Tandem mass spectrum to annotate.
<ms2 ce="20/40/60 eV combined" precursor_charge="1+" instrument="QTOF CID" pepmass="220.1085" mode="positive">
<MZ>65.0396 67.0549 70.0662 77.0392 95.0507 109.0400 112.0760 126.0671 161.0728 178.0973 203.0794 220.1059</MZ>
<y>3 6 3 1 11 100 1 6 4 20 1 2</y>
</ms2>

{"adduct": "[M+H-CH3OH]+", "formula": "C12H17N3O3", "smiles": "COC(=O)CC(NC(=O)c1cc(C)n[nH]1)C1CC1"}
